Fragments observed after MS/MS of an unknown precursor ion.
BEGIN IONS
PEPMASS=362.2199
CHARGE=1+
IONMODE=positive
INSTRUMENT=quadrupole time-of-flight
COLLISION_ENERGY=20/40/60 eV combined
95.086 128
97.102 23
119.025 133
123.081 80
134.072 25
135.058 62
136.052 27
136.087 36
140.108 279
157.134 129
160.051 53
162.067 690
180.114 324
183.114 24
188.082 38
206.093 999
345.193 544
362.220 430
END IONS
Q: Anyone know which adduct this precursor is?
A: [M+H]+
Q: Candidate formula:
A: C18H27N5O3
Q: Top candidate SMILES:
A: NC(=O)C1CCCCCC1NC(=O)Nc1ccc(N2CCOCC2)nc1
